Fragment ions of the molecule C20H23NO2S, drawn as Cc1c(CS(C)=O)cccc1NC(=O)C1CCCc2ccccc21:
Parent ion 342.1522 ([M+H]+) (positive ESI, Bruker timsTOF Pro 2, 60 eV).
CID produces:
intense (above 30% of base peak)	91.0545 120.0813 131.0862
moderate (5-30%)	77.0388 103.0544 116.0624 129.0702
faint (below 5%)	115.0546
CCS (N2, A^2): 177.9
